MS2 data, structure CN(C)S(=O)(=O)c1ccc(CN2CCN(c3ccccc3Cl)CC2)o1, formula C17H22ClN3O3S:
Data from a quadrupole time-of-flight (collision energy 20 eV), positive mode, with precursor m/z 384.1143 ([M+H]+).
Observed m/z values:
124.0766 100 C7H10NO+
188.0379 8 C7H10NO3S+
195.0690 21 C10H12ClN2+
275.0951 19 C15H16ClN2O+
384.1150 93 C17H23ClN3O3S+
CCS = 182.6
